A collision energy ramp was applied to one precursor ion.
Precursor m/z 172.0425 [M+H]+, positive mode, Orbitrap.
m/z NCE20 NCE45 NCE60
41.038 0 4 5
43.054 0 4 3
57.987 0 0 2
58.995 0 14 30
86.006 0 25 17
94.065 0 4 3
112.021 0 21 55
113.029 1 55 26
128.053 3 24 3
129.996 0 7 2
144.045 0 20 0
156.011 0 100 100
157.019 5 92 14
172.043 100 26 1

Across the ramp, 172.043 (C7H10NO2S+) is the base peak at the low end and 156.011 (C6H6NO2S+) at the high end.
Formula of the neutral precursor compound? C7H9NO2S. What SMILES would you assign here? CC(C)c1ncc(C(=O)O)s1.
